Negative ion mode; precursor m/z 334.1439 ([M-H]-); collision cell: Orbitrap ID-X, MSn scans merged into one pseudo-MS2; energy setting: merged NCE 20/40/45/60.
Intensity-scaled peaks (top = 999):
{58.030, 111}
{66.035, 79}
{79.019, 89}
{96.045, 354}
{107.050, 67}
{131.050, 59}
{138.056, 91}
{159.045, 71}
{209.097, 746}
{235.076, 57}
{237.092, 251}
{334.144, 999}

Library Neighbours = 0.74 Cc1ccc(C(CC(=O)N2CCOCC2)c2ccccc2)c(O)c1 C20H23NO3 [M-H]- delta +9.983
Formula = C21H21NO3
Fragments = 237.092 C16H13O2-, 209.097 C15H13O-, 159.045 C10H7O2-, 138.056 C7H8NO2-, 96.045 C5H6NO-, 79.019 C5H3O-, 66.035 C4H4N-, 58.030 C2H4NO-
Smiles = Cc1ccc(O)c(C(CC(=O)NCc2ccco2)c2ccccc2)c1
